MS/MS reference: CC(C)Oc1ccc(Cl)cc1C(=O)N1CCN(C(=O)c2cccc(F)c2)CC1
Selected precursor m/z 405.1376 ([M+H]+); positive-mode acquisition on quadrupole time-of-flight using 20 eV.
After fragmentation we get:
209.109[100]
363.091[83] [C18H17ClFN2O3+]
197.037[68]
154.990[16]
405.138[15] [C21H23ClFN2O3+]
123.025[8] [C7H4FO+]
179.026[6] [C10H8ClO+]
277.006[2]
